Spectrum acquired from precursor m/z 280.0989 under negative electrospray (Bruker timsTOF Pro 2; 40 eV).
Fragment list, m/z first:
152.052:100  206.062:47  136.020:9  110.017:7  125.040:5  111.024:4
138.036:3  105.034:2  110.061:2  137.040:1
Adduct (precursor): [M-H]-. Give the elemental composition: C14H16FNO4. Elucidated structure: COc1ccc(C(C)NC(=O)C2(C(=O)O)CC2)cc1F.
